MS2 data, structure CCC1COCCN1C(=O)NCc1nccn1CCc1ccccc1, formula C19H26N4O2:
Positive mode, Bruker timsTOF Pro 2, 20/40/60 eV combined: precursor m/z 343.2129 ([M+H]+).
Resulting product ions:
mz=77.0387, rel_int=6, ann=C6H5+
mz=79.0543, rel_int=8, ann=C6H7+
mz=81.0448, rel_int=3, ann=C4H5N2+
mz=103.0547, rel_int=7, ann=C8H7+
mz=105.0704, rel_int=75, ann=C8H9+
mz=116.1075, rel_int=2, ann=C6H14NO+
mz=169.0769, rel_int=2, ann=C11H9N2+
mz=185.1078, rel_int=20, ann=C12H13N2+
mz=228.1138, rel_int=100, ann=C13H14N3O+
mz=343.2132, rel_int=9, ann=C19H27N4O2+
